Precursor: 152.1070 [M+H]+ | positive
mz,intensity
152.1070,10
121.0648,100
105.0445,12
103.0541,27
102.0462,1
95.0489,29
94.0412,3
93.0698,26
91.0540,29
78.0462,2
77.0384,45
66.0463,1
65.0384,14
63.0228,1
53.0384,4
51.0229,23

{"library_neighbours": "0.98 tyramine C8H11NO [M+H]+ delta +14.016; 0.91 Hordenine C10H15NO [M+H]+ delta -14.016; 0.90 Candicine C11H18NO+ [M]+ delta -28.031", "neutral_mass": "151.0997", "candidate_formulas": "C9H13NO (+0.1 ppm)", "formula": "C9H13NO", "fragments": "121.0648 C8H9O+; 91.0540 C7H7+; 77.0384 C6H5+", "diagnostic_ions": "91.0540 = benzyl/tropylium; 77.0384 = phenyl", "np_class": "Alkaloids; Tyrosine alkaloids", "name": "N-Methyltyramine", "smiles": "CNCCc1ccc(O)cc1", "reported_from": "Hordeum vulgare, Vachellia rigidula, Senegalia berlandieri, Homo sapiens, among others", "instrument": "Orbitrap ID-X, MSn scans merged into one pseudo-MS2", "collision_energy": "NCE 15/20/40/60 merged"}
